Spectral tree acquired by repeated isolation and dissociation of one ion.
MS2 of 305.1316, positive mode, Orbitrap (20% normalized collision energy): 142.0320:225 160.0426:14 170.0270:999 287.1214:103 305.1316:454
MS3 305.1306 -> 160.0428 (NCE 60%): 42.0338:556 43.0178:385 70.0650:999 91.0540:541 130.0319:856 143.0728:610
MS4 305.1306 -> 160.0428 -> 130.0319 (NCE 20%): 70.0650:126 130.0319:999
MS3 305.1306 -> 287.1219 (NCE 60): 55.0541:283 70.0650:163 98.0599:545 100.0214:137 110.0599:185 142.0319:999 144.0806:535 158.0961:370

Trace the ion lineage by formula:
C16H21N2O2S+ -(H2O)-> C16H19N2OS+
adduct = [M+H]+
formula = C16H20N2O2S
smiles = CCc1cccc(C)c1NC(=O)CSc1nc(C)c(C)o1
